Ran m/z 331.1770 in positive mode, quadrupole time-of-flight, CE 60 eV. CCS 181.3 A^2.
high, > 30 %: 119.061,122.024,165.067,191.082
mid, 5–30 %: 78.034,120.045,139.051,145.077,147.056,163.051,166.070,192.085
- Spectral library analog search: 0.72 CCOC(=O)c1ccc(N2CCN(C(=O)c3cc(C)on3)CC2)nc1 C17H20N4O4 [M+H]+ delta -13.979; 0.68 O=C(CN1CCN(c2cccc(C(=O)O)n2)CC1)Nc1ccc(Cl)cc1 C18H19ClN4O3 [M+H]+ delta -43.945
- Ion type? [M+H]+
- What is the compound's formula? C17H22N4O3
- Which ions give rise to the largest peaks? 191.082 C10H11N2O2+, 165.067 C8H9N2O2+, 119.061 C7H7N2+
- Key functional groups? ester; tertiary amine; pyridine; piperazine
- Translate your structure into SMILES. CCOC(=O)c1ccc(N2CCN(Cc3cc(C)on3)CC2)nc1
